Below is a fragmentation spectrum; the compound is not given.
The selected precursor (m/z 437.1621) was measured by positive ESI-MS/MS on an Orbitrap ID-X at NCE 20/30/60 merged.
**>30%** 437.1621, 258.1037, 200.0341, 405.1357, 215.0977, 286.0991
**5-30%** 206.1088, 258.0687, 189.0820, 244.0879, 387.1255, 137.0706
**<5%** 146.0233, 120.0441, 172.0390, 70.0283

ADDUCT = [M+H]+
FORMULA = C23H21FN4O4
GROUPS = ester, amide, lactam, methoxy, benzene ring, pyrazole, aryl fluoride
SMILES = c1cc(-c2nn3c(c2CC)NC(=O)C3CC(=O)Nc2ccccc2C(=O)OC)ccc1F
